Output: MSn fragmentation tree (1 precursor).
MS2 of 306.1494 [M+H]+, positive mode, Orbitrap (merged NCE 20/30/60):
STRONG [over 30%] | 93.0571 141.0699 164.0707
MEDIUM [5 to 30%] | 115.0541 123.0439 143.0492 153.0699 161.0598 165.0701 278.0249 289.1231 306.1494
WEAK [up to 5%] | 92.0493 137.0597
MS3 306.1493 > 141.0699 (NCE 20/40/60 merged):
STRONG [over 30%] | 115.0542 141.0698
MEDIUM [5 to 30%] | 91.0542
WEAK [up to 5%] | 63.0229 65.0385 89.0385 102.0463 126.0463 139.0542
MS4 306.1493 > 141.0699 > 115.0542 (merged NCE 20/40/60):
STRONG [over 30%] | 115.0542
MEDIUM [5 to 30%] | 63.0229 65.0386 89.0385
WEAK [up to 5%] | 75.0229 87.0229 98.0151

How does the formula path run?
C20H20NO2+ -(C9H11NO2)-> C11H9+ -(C2H2)-> C9H7+
FORMULA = C20H19NO2
CLASS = Organoheterocyclic compounds > Tetrahydroisoquinolines
SMILES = Oc1cc2c(cc1O)C(Cc1cccc3ccccc13)NCC2
